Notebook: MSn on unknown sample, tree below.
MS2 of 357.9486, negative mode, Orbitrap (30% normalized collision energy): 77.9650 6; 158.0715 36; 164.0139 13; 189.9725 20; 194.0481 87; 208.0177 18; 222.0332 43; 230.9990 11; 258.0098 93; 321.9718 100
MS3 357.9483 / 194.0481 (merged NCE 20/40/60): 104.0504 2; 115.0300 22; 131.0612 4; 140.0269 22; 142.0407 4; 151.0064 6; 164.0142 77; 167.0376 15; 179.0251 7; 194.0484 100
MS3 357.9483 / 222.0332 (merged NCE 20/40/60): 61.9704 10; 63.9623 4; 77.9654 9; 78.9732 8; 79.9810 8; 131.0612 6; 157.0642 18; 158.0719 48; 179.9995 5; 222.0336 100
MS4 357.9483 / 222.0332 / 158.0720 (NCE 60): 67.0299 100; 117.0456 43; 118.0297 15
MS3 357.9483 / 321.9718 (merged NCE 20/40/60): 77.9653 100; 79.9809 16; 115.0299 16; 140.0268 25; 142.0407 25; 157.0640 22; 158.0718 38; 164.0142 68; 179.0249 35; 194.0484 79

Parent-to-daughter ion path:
C9H10Cl2N3O4S2-, minus Cl2H2O2S gives C9H8N3O2S-
C9H10Cl2N3O4S2-, minus ClH gives C9H9ClN3O4S2-
Precursor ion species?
[M-H]-
Identify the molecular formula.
C9H11Cl2N3O4S2
Inferred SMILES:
CN1C(CCl)Nc2cc(Cl)c(S(N)(=O)=O)cc2S1(=O)=O
Compound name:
methyclothiazide
